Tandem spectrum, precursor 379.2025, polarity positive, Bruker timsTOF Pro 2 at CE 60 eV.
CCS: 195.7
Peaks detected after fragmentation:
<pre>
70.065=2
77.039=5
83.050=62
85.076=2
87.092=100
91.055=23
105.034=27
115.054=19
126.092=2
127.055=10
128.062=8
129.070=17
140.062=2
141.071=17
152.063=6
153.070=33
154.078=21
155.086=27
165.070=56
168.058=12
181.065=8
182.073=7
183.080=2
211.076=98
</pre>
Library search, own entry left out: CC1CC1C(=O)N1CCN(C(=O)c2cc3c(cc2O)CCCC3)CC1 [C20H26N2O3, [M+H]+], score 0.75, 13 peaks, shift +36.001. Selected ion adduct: [M+H]+. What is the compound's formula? C23H26N2O3. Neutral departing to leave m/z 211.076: C9H16N2O. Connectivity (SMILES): CC1CC1C(=O)N1CCN(C(=O)c2cc(Cc3ccccc3)ccc2O)CC1.
